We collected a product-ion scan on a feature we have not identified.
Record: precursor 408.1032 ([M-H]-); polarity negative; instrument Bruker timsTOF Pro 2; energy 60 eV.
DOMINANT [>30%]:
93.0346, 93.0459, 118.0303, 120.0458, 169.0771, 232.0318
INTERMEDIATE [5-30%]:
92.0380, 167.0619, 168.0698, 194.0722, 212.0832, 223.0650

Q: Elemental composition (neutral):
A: C21H19N3O4S
Q: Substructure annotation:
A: amide, sulfonamide, benzene ring, pyridine
Q: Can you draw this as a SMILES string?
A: O=C(NC1CCOc2ccccc21)c1ccc(S(=O)(=O)Nc2ccncc2)cc1
